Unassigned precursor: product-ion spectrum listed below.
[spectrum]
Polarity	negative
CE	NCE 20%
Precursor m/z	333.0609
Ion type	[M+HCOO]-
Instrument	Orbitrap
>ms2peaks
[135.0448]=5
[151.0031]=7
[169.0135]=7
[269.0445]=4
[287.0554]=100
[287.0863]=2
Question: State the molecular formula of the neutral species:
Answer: C15H12O6
Question: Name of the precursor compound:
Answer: Isookanin
Question: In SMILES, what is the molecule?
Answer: O=C1CC(c2ccc(O)c(O)c2)Oc2c1ccc(O)c2O
Question: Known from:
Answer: Acacia papyrocarpa, Acacia melanoxylon, Acacia confusa
